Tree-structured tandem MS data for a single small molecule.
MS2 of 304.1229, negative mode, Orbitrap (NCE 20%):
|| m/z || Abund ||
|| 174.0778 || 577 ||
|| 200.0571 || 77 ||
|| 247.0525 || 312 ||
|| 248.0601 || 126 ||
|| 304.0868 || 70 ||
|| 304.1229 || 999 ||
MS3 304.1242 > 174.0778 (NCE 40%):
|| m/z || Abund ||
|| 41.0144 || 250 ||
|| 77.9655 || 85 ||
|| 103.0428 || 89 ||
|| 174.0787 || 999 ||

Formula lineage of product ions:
C14H18N5OS- -(C6H10OS)-> C8H8N5-
Ion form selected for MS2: [M-H]-. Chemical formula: C14H19N5OS. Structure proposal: Cc1cccc(-c2nc(NC(=O)CSC(C)(C)C)n[nH]2)n1.
